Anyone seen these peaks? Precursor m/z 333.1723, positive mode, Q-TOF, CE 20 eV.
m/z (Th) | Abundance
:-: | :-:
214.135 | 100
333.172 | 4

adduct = [M+H]+
neutral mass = 332.1637
candidate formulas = C9H25FN6O4S (+2.5 ppm), C20H20N4O (+4.0 ppm), C16H26ClFN2O2 (-5.0 ppm), C10H18F2N10O (+5.2 ppm), C17H30ClO2P (-6.5 ppm); 40 CHNOPSFCl formulas within 10 ppm
formula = C20H20N4O
fragments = 214.135 C13H16N3+
smiles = CC(c1nc2ccccc2o1)N1CCN(c2ccccc2C#N)CC1
